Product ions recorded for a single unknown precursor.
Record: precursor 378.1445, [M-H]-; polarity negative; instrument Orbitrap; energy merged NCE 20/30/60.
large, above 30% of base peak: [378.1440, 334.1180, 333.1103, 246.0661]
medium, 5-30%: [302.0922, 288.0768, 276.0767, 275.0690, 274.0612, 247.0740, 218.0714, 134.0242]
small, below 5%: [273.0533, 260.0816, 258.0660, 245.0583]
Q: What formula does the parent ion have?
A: C21H20N3O4-
Q: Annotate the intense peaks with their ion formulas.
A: 334.1180 C19H16N3O3-; 302.0922 C18H12N3O2-; 288.0768 C17H10N3O2-; 276.0767 C16H10N3O2-; 274.0612 C16H8N3O2-; 260.0816 C16H10N3O-; 258.0660 C16H8N3O-; 246.0661 C15H8N3O-
Q: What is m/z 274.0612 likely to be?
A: C16H8N3O2-
Q: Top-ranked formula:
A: C21H21N3O4
Q: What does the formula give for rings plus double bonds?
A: 13
Q: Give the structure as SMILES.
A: c1(Nc2cccc(C#C)c2)ncnc2cc(OCCOC)c(OCCO)cc12
